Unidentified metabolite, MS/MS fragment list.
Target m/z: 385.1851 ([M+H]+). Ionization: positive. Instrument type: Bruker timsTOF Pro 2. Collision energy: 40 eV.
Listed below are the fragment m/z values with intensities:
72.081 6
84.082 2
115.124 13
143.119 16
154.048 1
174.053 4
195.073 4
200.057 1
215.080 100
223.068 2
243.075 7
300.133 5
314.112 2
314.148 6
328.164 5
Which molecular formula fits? C18H23F3N4O2
Assigned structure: CCN1CCCN(C(=O)C2CCc3nc(C)nc(C(F)(F)F)c3C2)CC1=O
